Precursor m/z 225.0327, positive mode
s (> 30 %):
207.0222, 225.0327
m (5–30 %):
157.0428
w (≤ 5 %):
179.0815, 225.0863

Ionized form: [M+H]+
What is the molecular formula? C9H8N2O3S
Mass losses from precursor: H2O (water) to 207.0222
In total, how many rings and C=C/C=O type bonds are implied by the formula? 7
Can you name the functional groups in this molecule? carboxylic acid, thiazole, pyrimidine
Candidate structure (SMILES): Cc1sc2ncc(C(=O)O)c(=O)n2c1C
MS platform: Orbitrap ID-X
Collision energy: NCE 20
